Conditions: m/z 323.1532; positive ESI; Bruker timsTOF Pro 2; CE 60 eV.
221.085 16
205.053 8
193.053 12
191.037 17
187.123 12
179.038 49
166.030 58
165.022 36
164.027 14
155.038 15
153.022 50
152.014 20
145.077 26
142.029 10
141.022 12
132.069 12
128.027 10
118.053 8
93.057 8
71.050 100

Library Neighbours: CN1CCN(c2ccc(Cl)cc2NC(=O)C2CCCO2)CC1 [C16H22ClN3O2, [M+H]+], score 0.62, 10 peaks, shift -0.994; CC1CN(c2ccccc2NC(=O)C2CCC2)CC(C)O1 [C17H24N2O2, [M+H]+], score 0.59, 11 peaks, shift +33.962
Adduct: [M+H]+
Formula: C17H23ClN2O2
Fragments: 221.085 C12H14ClN2+, 191.037 C10H8ClN2+, 179.038 C9H8ClN2+, 165.022 C8H6ClN2+, 155.038 C7H8ClN2+, 153.022 C7H6ClN2+, 145.077 C9H9N2+, 71.050 C4H7O+
Rdbe: 7
Smiles: O=C(Nc1cc(Cl)ccc1N1CCCCCC1)C1CCCO1
Name: N-[2-(azepan-1-yl)-5-chlorophenyl]oxolane-2-carboxamide
